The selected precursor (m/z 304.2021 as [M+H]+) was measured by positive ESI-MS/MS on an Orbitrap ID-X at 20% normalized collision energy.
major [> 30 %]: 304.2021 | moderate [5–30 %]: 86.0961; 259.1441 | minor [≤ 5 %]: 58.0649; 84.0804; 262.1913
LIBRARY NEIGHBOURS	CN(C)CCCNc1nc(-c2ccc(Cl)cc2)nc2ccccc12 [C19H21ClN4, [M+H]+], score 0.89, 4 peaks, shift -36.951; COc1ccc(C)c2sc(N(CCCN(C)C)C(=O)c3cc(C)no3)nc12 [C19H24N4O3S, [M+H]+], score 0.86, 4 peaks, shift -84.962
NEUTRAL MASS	303.1947
CANDIDATE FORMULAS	C17H25N3O2 (+0.5 ppm), C10H25N9S (-1.8 ppm), C14H26FN3O3 (-3.3 ppm), C12H26ClN7 (+3.3 ppm), C15H30NO3P (-5.0 ppm); 6 CHNOPSFCl formulas within 5 ppm
FORMULA	C17H25N3O2
FRAGMENTS	259.1441 C15H19N2O2+; 86.0961 C5H12N+
DIAGNOSTIC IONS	58.0649 = dimethyliminium
GROUPS	secondary amine, tertiary amine, benzene ring
SMILES	CN(C)CCCNCCCNc1cc(=O)oc2ccccc12
NAME	4-[(3-{[3-(dimethylamino)propyl]amino}propyl)amino]-2H-chromen-2-one
